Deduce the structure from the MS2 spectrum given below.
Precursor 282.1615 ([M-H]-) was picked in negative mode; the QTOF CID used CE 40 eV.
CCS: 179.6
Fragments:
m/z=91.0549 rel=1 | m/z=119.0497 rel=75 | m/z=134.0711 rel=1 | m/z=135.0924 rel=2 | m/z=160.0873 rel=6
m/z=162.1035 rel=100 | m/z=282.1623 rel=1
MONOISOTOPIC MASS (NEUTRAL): 283.1685. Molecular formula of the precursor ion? C17H20N3O-. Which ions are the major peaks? 162.1035 C9H12N3-, 160.0873 C9H10N3-, 119.0497 C8H7O-. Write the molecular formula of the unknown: C17H21N3O. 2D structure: CC(Nc1ncnc2c1CCCCC2)c1cccc(O)c1.
